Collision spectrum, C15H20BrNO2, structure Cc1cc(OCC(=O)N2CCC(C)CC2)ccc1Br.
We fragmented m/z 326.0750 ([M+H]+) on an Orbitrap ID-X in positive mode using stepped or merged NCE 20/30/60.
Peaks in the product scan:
```text
56.0492 6%
57.0570 3%
70.0648 5%
71.0726 6%
84.0804 48%
92.0617 4%
98.0961 12%
100.1118 21%
112.1118 12%
113.0833 4%
126.0911 23%
140.1067 8%
141.1146 27%
148.0516 3%
198.9752 8%
326.0748 100%
```
